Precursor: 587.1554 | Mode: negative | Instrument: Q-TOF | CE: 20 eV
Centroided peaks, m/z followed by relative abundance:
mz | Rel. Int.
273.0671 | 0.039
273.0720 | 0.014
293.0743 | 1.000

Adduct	[2M-H]-
Formula	C14H12F2N2O3
Fragments	293.0743 C14H11F2N2O3-
Rdbe	9
